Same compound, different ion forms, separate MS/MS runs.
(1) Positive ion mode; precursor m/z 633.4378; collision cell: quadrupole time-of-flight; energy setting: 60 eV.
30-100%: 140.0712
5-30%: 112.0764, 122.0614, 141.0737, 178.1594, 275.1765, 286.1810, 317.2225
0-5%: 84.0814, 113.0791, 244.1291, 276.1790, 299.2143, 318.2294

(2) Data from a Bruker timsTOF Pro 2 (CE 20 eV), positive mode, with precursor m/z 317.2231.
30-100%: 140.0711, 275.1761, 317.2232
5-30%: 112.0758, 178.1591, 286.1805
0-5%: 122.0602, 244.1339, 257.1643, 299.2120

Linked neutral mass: 316.2153 from 633.4378 as [2M+H]+, 316.2158 from 317.2231 as [M+H]+
FORMULA: C19H28N2O2
FRAGMENTS: from the [M+H]+ precursor, 286.1805 C18H24NO2+; 275.1761 C16H23N2O2+; 178.1591 C12H20N+; 140.0711 C7H10NO2+; 112.0758 C6H10NO+
SMILES: CC(C)c1cccc(C(C)C)c1NC(=O)C1CCN(C)C(=O)C1
